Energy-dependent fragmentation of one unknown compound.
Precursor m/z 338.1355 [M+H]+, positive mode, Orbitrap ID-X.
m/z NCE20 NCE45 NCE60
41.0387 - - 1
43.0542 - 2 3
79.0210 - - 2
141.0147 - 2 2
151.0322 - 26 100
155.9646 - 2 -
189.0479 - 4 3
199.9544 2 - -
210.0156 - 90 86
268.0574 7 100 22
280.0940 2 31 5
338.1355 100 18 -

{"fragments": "280.0940 C13H18N3S2+, 268.0574 C11H14N3OS2+, 210.0156 C8H8N3S2+", "formula": "C16H23N3OS2", "smiles": "CC(C)CCSc1nc(N)c2c3c(sc2n1)COC(C)(C)C3", "name": "2-(isopentylsulfanyl)-6,6-dimethyl-5,8-dihydro-6H-pyrano[4',3':4,5]thieno[2,3-d]pyrimidin-4-amine"}
